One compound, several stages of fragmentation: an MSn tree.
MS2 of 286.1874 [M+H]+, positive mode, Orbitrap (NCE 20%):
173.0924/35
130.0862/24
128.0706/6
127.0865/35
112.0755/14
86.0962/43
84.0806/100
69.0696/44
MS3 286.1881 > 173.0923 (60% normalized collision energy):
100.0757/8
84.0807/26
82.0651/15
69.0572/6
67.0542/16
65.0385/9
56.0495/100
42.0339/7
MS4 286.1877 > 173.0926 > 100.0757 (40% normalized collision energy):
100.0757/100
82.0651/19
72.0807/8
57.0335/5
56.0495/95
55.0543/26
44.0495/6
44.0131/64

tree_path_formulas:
C12H24N5O3+ -(C5H11N3)-> C7H13N2O3+ -(C2H3NO2)-> C5H10NO+
Formula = C12H23N5O3
Smiles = CC1(CCCNC(=O)NCCCCC(N)C(=O)O)N=N1
Name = DiZPK
